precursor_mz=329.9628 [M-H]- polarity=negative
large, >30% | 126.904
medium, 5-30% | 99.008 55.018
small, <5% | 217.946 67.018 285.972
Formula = C11H10INO3
Fragments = 99.008 C4H3O3-, 55.018 C3H3O-
Smiles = O=C(O)C1CC(=O)N(c2ccc(I)cc2)C1
Instrument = Orbitrap ID-X
Collision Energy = 60% (normalized)
